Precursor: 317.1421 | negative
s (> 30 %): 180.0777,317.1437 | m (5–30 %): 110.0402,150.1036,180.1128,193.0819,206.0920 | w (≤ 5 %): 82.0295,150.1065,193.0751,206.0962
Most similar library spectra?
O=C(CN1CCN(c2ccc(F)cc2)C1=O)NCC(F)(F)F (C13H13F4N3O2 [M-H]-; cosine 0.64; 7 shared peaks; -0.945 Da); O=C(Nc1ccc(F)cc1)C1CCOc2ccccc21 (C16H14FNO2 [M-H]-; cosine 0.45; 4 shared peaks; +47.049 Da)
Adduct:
[M-H]-
What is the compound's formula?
C16H19FN4O2
Enter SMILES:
O=C(NC1C2CNCC21)N1CCN(c2cccc(F)c2)C(=O)C1
MS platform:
Bruker timsTOF Pro 2
Collision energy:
20/40 eV combined
CCS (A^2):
183.7
